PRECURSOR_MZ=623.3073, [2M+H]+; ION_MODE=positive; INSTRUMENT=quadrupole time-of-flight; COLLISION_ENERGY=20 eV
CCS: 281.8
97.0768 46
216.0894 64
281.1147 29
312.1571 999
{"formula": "C15H17N7O", "fragments": "312.1571 C15H18N7O+, 216.0894 C10H10N5O+, 97.0768 C5H9N2+", "smiles": "Cc1c(C2C(Nc3cnc(C#N)cn3)CC(=O)N2C)cnn1C"}
